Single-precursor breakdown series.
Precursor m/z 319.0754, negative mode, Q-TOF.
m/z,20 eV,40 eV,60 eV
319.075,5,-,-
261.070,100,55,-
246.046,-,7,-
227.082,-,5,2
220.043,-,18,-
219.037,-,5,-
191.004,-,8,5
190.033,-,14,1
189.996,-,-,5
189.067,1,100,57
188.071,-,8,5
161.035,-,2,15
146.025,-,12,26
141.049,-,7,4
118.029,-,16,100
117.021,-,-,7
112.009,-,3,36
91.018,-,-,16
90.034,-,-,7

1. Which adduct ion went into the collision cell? [M-H]-
2. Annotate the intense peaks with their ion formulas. 261.070 C13H13N2O2S-, 146.025 C8H4NO2-, 91.018 C6H3O-
3. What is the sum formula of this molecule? C15H16N2O4S
4. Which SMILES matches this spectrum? CCN(C(=O)c1cccc(OCC(=O)O)c1)c1nc(C)cs1
